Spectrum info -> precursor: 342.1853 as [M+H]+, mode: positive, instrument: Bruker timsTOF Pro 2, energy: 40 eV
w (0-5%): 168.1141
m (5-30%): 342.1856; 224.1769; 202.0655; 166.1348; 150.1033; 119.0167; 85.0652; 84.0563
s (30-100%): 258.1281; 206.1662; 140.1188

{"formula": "C16H27N3O3S", "name": "N-[3-tert-butyl-1-(1,1-dioxo-1lambda6-thiolan-3-yl)-1H-pyrazol-5-yl]-3-methylbutanamide", "smiles": "CC(C)CC(=O)Nc1cc(C(C)(C)C)nn1C1CCS(=O)(=O)C1"}
